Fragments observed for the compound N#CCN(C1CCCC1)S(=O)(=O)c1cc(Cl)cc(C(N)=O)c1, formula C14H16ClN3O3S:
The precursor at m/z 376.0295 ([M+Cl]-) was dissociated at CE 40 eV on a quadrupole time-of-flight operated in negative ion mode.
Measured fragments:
tall [> 30 %]	154.0064 [C7H5ClNO-] 217.9689 [C7H5ClNO3S-]
medium [5–30 %]	170.0019
Ion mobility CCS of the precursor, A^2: 177.3
